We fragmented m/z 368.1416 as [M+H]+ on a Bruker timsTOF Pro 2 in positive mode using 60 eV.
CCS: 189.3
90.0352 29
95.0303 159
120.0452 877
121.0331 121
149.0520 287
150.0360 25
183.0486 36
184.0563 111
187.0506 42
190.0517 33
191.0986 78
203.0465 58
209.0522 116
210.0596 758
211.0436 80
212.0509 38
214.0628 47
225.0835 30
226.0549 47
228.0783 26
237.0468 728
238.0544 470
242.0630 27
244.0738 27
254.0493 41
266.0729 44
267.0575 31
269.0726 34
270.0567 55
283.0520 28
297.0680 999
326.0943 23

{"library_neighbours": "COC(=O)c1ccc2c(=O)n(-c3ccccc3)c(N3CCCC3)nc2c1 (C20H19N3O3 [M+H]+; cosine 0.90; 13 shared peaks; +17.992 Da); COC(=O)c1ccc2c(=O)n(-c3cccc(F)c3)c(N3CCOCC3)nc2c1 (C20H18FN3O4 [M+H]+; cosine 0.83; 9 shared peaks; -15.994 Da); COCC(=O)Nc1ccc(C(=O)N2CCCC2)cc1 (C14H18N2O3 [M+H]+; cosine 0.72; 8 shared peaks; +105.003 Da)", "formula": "C20H18FN3O3", "precursor_ion": "C20H19FN3O3+", "fragments": "297.0680 C16H10FN2O3+, 266.0729 C15H9FN3O+, 238.0544 C14H7FN2O+, 237.0468 C14H6FN2O+, 210.0596 C13H7FN2+, 209.0522 C13H6FN2+, 203.0465 C10H7N2O3+, 95.0303 C6H4F+", "smiles": "COC(=O)c1ccc2c(=O)n(-c3ccc(F)cc3)c(N3CCCC3)nc2c1"}
